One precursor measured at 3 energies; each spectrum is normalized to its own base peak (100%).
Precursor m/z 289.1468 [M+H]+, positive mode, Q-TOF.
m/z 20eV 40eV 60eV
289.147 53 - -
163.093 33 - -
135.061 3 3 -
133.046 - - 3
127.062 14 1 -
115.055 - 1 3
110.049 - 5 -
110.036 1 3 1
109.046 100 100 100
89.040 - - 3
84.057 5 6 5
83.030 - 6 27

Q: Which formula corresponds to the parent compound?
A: C15H17FN4O
Q: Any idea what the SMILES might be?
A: Cn1ncnc1C(=O)NCC1(c2cccc(F)c2)CCC1
